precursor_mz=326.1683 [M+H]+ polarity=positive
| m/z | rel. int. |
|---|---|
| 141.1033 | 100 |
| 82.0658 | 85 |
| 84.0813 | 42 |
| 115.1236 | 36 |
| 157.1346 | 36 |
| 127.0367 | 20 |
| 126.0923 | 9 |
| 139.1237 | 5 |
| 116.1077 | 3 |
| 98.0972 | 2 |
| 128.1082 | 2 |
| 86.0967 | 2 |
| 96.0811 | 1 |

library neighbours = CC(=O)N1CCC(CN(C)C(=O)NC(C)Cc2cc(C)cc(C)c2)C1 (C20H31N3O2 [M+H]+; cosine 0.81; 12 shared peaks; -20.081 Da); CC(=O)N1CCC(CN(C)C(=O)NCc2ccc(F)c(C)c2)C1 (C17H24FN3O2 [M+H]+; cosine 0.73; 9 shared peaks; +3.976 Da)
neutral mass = 325.1602
candidate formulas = C11H19N9O3 (-0.2 ppm), C18H25ClFNO (+0.5 ppm), C16H21F2N3O2 (+2.6 ppm), C11H24FN5O3S (+8.1 ppm); 30 CHNOPSFCl formulas within 10 ppm
formula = C16H21F2N3O2
smiles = C(C1CCN(C(C)=O)C1)N(C)C(=O)NCc1cc(F)ccc1F
name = 3-[(1-acetylpyrrolidin-3-yl)methyl]-1-[(2,5-difluorophenyl)methyl]-3-methylurea
instrument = Bruker timsTOF Pro 2
collision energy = 40 eV
ccs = 172.4
